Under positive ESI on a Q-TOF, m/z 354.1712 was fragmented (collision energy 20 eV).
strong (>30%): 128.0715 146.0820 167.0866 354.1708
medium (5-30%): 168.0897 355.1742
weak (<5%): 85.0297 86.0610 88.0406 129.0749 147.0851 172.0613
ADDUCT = [M+H]+
FRAGMENTS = 167.0866 C13H11+; 146.0820 C6H12NO3+; 128.0715 C6H10NO2+
FORMULA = C21H23NO4
SMILES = O=C(O)CC1CN(C(=O)CC(c2ccccc2)c2ccccc2)CCO1
